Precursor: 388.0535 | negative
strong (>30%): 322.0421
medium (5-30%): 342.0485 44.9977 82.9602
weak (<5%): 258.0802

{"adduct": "[M+HCOO]-", "neutral_mass": "343.0558", "formula": "C14H15ClFN3O2S", "fragments": "342.0485 C14H14ClFN3O2S-, 322.0421 C14H13ClN3O2S-", "rdbe": "8", "smiles": "O=S(=O)(c1cc(Cl)ccc1F)N1CCCC(c2ncc[nH]2)C1", "instrument": "Orbitrap ID-X", "collision_energy": "NCE 15%"}
